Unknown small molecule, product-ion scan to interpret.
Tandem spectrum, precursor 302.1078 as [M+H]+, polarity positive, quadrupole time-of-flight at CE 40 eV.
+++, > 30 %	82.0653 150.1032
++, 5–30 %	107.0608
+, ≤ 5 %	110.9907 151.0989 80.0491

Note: [M+H]+ assumed; M = 302.1078 - 1.0073 = 301.1005 Da.
Elemental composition C14H15N5OS (+2.6 ppm, RDBE 10), picked from 37 formulas within 10 ppm.
Diagnostic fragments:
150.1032 C8H12N3+, loss of C6H4N2OS
107.0608 C6H7N2+, loss of C8H9N3OS
82.0653 C5H8N+, loss of C9H8N4OS
Bond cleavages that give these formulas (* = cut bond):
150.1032 *C(C)N1CC(n2cccn2)C1
107.0608 *CC(C*)n1cccn1
82.0653 *C1CN(C(*)C)C1
With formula C14H15N5OS, the structure that explains the spectrum is CC(c1nnc(-c2cccs2)o1)N1CC(n2cccn2)C1.
